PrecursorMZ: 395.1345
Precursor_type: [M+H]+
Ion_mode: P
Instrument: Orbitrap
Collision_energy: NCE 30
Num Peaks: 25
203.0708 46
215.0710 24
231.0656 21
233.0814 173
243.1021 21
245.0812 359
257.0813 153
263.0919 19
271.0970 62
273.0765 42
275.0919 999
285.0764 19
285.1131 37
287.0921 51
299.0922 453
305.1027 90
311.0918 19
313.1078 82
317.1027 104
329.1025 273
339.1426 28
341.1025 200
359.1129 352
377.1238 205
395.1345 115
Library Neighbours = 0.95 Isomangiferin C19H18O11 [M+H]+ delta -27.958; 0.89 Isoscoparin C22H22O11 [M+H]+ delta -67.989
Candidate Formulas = C10H22ClF3N8OS (-1.4 ppm), C19H22O9 (+2.1 ppm), C17H19FN4O6 (-4.2 ppm); 81 CHNOPSFCl formulas within 5 ppm
Formula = C19H22O9
Fragments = 377.1238 C19H21O8+, 359.1129 C19H19O7+, 341.1025 C19H17O6+, 329.1025 C18H17O6+, 299.0922 C17H15O5+, 275.0919 C15H15O5+, 245.0812 C14H13O4+, 233.0814 C13H13O4+
Class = Organooxygen compounds / Carbohydrates and carbohydrate conjugates
Np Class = Polyketides / Chromanes
Smiles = CC(=O)Cc1cc(=O)c2c(C)cc(O)c(C3OC(CO)C(O)C(O)C3O)c2o1
Name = Aloeresin B
